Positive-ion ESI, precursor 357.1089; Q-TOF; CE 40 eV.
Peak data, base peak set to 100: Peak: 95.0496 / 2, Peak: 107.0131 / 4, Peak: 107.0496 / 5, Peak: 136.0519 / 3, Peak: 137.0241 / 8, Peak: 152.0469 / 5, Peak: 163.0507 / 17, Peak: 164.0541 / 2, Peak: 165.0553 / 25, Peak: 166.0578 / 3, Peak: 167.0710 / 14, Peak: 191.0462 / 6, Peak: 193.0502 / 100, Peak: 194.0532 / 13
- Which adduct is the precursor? [M+H]+
- Write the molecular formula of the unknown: C18H16N2O6
- In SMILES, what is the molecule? COc1cc(C(=O)Nc2ccc3c(c2)oc(=O)n3C)cc2c1OCCO2
